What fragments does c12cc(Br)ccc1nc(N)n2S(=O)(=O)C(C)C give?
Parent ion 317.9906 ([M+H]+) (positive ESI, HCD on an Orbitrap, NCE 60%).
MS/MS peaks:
[(211.982, 29) [C7H7BrN3+];(210.974, 3);(160.087, 6);(133.064, 100) [C7H7N3+];(41.039, 2) [C3H5+]]
